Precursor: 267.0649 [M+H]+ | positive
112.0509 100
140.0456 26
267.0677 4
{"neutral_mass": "266.0571", "candidate_formulas": "C11H11ClN4O2 (+2.1 ppm), C10H11N4O3P (+2.8 ppm), C10H16Cl2N2O2 (-4.7 ppm); 38 CHNOPSFCl formulas within 10 ppm", "formula": "C11H11ClN4O2", "precursor_ion": "C11H12ClN4O2+", "fragments": "140.0456 C5H6N3O2+; 112.0509 C4H6N3O+", "smiles": "Cn1ncn(CC(=O)Nc2ccccc2Cl)c1=O", "instrument": "Bruker timsTOF Pro 2", "collision_energy": "20/40/60 eV combined", "ccs": "155.4"}
